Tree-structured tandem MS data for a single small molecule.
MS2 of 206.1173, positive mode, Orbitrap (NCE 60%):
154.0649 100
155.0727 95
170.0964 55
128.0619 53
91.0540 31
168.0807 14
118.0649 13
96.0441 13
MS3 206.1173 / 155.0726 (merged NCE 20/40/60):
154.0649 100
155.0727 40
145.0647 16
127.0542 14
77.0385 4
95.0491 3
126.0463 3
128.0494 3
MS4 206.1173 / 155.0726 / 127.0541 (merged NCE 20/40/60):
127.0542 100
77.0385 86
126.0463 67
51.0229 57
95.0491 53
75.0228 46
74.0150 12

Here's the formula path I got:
C12H16NO2+, minus CH7O2 gives C11H9N+, minus CH2N gives C10H7+
Which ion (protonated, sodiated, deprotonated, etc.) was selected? [M+H]+. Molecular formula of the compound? C12H15NO2. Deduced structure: Cc1ccc(N2CCCC2)c(C(=O)O)c1. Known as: 5-methyl-2-(pyrrolidin-1-yl)benzoic acid.
